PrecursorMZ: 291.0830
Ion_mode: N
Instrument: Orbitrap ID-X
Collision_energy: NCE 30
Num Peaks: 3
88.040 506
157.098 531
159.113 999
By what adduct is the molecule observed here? [M-H]-. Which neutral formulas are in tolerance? C10H16N2O8 (-1.3 ppm), C11H14F6O2 (+1.6 ppm), C11H20N2O3S2 (-4.3 ppm); 21 CHNOPSFCl formulas within 5 ppm. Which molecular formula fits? C10H16N2O8. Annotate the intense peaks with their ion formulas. 157.098 C7H13N2O2-, 88.040 C3H6NO2-. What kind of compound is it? Organic acids and derivatives > Carboxylic acids and derivatives > Tetracarboxylic acids and derivatives. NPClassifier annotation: Amino acids and Peptides / Small peptides. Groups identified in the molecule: carboxylic acid, tertiary amine. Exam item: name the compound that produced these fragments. EDTA. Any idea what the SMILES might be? O=C(O)CN(CCN(CC(=O)O)CC(=O)O)CC(=O)O.
